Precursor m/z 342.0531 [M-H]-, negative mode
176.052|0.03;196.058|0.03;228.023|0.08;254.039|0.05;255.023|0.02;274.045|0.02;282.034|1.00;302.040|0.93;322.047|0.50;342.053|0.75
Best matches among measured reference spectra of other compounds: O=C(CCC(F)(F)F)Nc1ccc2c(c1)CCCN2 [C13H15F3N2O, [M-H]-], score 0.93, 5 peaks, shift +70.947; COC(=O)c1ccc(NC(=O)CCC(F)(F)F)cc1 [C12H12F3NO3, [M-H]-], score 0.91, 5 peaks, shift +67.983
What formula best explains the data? C14H12F3N3O2S
Main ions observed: 322.047 C14H10F2N3O2S-; 302.040 C14H9FN3O2S-; 282.034 C14H8N3O2S-; 254.039 C13H8N3OS-; 228.023 C11H6N3OS-; 176.052 C10H7FNO-
Substructures: amide, benzene ring, thiazole, trifluoromethyl
Translate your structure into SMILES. O=C(CCC(F)(F)F)Nc1ccc(C(=O)Nc2nccs2)cc1
Instrument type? Bruker timsTOF Pro 2
Collision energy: 20 eV
CCS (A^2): 177.4
